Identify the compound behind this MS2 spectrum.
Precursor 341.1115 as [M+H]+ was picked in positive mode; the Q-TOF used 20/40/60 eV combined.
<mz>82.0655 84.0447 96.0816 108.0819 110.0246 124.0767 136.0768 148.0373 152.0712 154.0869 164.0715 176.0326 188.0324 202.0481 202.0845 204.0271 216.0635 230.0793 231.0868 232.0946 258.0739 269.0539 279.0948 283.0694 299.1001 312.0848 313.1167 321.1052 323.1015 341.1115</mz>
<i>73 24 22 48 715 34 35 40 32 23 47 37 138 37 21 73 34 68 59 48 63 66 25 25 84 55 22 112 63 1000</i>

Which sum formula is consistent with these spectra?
C16H15F3N2O3
Resolved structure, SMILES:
Cc1cc(C(=O)N2CC(C)(C)Oc3ccc(C(F)(F)F)cc32)no1
